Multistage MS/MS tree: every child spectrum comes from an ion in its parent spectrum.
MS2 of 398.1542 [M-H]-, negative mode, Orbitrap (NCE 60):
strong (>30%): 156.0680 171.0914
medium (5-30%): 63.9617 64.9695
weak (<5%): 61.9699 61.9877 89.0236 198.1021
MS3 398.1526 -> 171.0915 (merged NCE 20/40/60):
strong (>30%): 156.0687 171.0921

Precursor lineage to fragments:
C21H24N3O3S- -(C10H13NO3S)-> C11H11N2-
Formula: C21H25N3O3S
Smiles: COc1ccc(CCS(=O)(=O)NCCc2ccc(-c3ccnn3C)cc2)cc1
